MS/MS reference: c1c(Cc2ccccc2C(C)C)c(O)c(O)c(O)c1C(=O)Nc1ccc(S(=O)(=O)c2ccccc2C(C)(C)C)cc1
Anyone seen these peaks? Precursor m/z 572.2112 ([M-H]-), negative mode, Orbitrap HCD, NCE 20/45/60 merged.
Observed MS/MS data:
152.011 <34> <C7H4O4->
155.004 <35> <C6H5NO2S->
183.117 <95>
184.052 <29> <C12H8O2->
212.047 <40> <C13H8O3->
227.107 <62> <C15H15O2->
239.107 <131> <C16H15O2->
240.042 <45> <C14H8O4->
255.102 <316> <C16H15O3->
283.096 <999> <C17H15O4->
301.107 <445>
572.209 <965> <C33H34NO6S->
